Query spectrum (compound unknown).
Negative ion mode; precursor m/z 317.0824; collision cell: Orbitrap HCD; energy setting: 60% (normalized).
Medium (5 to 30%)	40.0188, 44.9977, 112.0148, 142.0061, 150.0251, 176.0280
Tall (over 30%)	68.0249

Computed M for [M-H]-: 317.0824 + 1.0073 = 318.0897
Formula: C13H14N6O2S, -0.7 ppm, RDBE 10 (one of 35 candidates at 5 ppm).
Reading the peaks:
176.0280 C8H6N3S-, loss of C5H7N3O2
150.0251 C7H6N2S-, loss of C6H7N4O2
112.0148 C3H2N3O2-, loss of C10H11N3S
68.0249 C2H2N3-, loss of C11H11N3O2S
44.9977 CHO2-, loss of C12H12N6S
40.0188 C2H2N-, loss of C11H11N5O2S
The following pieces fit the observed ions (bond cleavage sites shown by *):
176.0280 *Nc1ncnc2sc(CC)cc12
150.0251 *Cc1cc2c(*)ncnc2s1
112.0148 *n1cc(C(=O)O)nn1
68.0249 *c1cn(*)nn1
The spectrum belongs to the C13H14N6O2S compound CCc1cc2c(NCCn3cc(C(=O)O)nn3)ncnc2s1.
